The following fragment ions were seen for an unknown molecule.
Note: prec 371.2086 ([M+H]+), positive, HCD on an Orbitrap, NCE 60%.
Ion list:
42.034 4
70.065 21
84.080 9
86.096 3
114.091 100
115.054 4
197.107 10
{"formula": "C20H26N4O3", "smiles": "Cn1cc(C2CN(C(=O)OCCN3CCOCC3)Cc3ccccc32)cn1"}
